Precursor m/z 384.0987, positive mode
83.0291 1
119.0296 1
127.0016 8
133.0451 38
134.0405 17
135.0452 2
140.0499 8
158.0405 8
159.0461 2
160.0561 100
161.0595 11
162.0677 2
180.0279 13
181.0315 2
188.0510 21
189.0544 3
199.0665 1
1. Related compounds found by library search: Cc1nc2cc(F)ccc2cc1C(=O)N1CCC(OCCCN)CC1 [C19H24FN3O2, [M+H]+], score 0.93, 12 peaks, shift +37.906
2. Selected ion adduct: [M+H]+
3. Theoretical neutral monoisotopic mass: 383.0904
4. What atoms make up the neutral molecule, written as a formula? C20H15F2N3OS
5. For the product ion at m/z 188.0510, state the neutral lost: C9H9FN2S
6. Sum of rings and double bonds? 14
7. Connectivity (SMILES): Cc1nc2cc(F)ccc2cc1C(=O)NCCc1nc2cc(F)ccc2s1
8. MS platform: Bruker timsTOF Pro 2
9. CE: 60 eV
10. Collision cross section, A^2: 189.2
